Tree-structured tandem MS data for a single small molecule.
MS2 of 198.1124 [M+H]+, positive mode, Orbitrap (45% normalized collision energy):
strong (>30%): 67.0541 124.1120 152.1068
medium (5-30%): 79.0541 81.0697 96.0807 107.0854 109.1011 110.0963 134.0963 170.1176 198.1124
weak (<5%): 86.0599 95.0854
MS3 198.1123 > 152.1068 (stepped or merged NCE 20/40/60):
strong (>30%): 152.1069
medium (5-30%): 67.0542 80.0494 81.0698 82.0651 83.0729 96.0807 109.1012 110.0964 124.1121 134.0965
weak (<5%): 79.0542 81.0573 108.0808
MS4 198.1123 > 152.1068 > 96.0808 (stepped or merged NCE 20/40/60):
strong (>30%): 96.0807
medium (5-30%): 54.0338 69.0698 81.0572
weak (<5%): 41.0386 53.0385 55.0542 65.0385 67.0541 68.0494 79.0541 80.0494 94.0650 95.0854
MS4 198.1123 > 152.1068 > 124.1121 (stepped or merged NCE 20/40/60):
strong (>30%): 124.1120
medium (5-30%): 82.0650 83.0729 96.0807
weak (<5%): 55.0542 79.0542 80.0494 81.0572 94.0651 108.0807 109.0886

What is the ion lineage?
C10H16NO3+ -(CH2O2)-> C9H14NO+ -(C3H4O)-> C6H10N+
C10H16NO3+ -(CH2O2)-> C9H14NO+ -(CO)-> C8H14N+
- MolecularFormula: C10H15NO3
- Can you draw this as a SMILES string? O=C1CCCCC2(C(=O)O)CCCN12
